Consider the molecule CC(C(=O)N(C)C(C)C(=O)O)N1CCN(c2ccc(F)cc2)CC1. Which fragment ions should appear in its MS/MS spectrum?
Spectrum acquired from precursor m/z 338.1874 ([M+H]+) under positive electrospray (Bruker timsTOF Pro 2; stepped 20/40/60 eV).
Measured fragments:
abundant, 30-100%:
207.1303 [C12H16FN2+]
less abundant, 5-30%:
84.0808 [C5H10N+] 122.0405 [C7H5FN+] 150.0720 [C9H9FN+] 178.0907 [C10H11FN2+] 338.1879 [C17H25FN3O3+]
low abundance, 0-5%:
95.0292 [C6H4F+] 138.0721 [C8H9FN+] 192.1065 [C11H13FN2+] 253.1351
CCS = 181.7
